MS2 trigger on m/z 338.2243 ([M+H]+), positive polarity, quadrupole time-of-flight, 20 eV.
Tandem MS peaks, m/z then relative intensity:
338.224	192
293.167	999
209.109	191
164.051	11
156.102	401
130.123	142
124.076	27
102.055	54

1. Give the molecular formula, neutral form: C18H28FN3O2
2. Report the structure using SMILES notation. COCC1CCCN(C(=O)NCC(c2ccc(F)cc2)N(C)C)C1
